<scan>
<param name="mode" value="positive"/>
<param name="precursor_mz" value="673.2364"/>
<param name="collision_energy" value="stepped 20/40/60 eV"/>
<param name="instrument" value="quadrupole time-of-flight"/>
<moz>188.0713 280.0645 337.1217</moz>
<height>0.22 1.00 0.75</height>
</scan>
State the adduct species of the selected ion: [2M+H]+
Best-fit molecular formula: C16H20N2O4S
What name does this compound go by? N4-cyclopropyl-N1-(1,1-dioxo-1lambda6-thiolan-3-yl)-N1-methylbenzene-1,4-dicarboxamide
Assigned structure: CN(C(=O)c1ccc(C(=O)NC2CC2)cc1)C1CCS(=O)(=O)C1
